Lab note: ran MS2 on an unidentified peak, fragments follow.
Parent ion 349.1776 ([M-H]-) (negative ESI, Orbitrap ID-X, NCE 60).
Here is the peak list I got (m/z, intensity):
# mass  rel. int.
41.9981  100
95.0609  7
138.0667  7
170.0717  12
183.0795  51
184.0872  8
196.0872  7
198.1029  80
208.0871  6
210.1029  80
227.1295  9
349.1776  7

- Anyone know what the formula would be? C19H22N6O
- Enter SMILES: N1(C(=O)c2cc(C)n(C)n2)CCC(c2nc(-c3ccccc3)n[nH]2)CC1
